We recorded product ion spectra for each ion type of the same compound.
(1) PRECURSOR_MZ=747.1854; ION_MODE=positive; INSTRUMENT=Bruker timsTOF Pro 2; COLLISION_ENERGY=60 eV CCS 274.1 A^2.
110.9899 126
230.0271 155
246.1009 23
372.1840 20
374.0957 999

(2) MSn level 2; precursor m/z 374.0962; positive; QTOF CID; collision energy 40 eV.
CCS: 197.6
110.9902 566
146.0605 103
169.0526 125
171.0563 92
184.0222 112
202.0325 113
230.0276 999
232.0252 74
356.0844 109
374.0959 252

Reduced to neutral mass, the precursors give 373.0891 from 747.1854 as [2M+H]+; 373.0889 from 374.0962 as [M+H]+.
FORMULA	C21H15N3O2S
FRAGMENTS	from the [M+H]+ precursor, 356.0844 C21H14N3OS+, 230.0276 C12H8NO2S+, 202.0325 C11H8NOS+, 184.0222 C11H6NS+, 110.9902 C5H3OS+
SMILES	O=C(Nc1cnc2ccccc2c1)c1cccc(NC(=O)c2cccs2)c1
